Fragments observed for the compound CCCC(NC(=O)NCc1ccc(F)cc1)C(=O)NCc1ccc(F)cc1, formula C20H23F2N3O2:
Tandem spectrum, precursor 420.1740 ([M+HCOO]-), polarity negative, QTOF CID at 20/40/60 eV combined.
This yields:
<mz_values>95.030 223.125 249.105 374.170</mz_values>
<intensity_values>13 100 4 33</intensity_values>
<ann>"C6H4F-" "C12H16FN2O-" "" "C20H22F2N3O2-"</ann>
CCS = 200.2
